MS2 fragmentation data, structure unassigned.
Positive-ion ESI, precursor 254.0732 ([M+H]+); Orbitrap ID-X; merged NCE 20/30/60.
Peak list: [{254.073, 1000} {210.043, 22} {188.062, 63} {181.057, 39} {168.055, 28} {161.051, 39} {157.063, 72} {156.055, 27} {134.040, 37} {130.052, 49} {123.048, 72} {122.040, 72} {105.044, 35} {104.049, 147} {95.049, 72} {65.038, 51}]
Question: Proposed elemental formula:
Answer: C11H9F2N3O2
Question: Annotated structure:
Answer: C1CC1c1cc(C(F)F)n2nc(C(=O)O)cc2n1
Question: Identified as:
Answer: 5-cyclopropyl-7-(difluoromethyl)pyrazolo[1,5-a]pyrimidine-2-carboxylic acid
